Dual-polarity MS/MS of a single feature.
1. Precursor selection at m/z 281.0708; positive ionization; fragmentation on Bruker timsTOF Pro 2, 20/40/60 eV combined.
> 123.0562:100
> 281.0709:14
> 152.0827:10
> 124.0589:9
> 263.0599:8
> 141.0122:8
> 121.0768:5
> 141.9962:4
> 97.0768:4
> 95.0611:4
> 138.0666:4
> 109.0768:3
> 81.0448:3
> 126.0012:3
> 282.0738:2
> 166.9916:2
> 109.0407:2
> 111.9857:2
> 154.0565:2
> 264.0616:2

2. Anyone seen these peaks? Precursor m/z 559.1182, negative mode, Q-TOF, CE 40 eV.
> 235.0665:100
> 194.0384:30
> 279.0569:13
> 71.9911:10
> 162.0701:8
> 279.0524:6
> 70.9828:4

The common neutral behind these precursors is 280.0635 from 281.0708 as [M+H]+; 280.0627 from 559.1182 as [2M-H]-.
Question: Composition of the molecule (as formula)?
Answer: C11H12N4O3S
Question: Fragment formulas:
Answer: from the [2M-H]- precursor, 235.0665 C10H11N4OS-
Question: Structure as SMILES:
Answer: Cc1cc(C(=O)NCc2nc(C(=O)O)cs2)n(C)n1
